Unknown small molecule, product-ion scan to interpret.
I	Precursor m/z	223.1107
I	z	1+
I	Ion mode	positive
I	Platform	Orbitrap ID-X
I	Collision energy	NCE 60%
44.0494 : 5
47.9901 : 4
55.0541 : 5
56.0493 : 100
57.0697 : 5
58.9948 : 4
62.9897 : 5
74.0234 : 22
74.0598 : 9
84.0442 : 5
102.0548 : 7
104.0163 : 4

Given [M+H]+, one obtains M = 223.1107 - 1.0073 = 222.1034 Da.
Accurate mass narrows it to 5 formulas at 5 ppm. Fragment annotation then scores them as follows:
C11H14F4 +1.2 ppm, 6%
C8H18N2O3S -1.8 ppm, 100%
C9H11FN6 +2.3 ppm, 66%
C6H12F2N6O -2.9 ppm, 74%
m/z 74.0234 fits C8H18N2O3S (as C2H4NO2+) and rules out C6H12F2N6O.
Scoring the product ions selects C8H18N2O3S (mass error -1.8 ppm, RDBE 1).
Proposed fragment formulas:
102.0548 C4H8NO2+, loss of C4H11NOS
74.0598 C3H8NO+, loss of C5H11NO2S
74.0234 C2H4NO2+, loss of C6H15NOS
57.0697 C4H9+, loss of C4H10N2O3S; butyl cation
56.0493 C3H6N+, loss of C5H13NO3S
55.0541 C4H7+, loss of C4H12N2O3S
44.0494 C2H6N+, loss of C6H13NO3S
Candidate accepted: CCCCS(=N)(=O)CCC(N)C(=O)O, C8H18N2O3S.
So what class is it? Amino acids, peptides, and analogues
